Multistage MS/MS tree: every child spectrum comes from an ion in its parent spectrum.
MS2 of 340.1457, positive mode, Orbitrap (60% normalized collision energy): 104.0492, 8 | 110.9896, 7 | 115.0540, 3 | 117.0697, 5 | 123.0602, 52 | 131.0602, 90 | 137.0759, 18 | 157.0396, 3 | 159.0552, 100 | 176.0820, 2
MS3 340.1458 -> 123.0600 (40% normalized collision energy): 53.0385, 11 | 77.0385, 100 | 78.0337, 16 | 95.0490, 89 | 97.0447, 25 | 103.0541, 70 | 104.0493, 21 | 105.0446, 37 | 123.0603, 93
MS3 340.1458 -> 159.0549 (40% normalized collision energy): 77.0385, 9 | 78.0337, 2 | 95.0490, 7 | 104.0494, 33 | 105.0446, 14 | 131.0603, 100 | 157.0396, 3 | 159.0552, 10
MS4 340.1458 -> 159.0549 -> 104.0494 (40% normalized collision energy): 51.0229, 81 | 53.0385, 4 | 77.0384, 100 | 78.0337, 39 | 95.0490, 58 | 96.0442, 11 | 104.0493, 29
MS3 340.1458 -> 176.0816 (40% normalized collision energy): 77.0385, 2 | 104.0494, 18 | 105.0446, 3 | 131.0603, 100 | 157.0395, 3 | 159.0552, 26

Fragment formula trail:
C19H19FN3O2+ -(C11H11N3O2)-> C8H8F+
C19H19FN3O2+ -(C10H12FNO)-> C9H7N2O+ -(C2HNO)-> C7H6N+
C19H19FN3O2+ -(C10H9FO)-> C9H10N3O+
- Fragmented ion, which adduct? [M+H]+
- Write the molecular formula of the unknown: C19H18FN3O2
- Best-matching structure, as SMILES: Cc1cc(CCC(=O)NCc2nccnc2-c2ccoc2)ccc1F
